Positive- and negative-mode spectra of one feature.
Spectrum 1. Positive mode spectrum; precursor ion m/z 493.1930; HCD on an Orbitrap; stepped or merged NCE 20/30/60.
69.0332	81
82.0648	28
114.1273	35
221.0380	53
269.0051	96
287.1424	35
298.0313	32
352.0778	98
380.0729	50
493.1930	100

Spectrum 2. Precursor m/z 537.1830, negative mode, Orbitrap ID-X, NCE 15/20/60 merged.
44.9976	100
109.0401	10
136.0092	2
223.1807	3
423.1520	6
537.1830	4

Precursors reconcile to 492.1857 from 493.1930 as [M+H]+; 492.1848 from 537.1830 as [M+HCOO]-.
Formula: C23H32N4O4S2
Fragments: from the [M+H]+ precursor, 380.0729 C16H18N3O4S2+, 352.0778 C15H18N3O3S2+, 287.1424 C13H23N2O3S+, 269.0051 C10H9N2O3S2+, 69.0332 C4H5O+
Smiles: O=S(=O)(c1cc(-c2noc(C3CC3)n2)sc1C)N1CCC(C(=O)NC2CCC(C)CC2)CC1
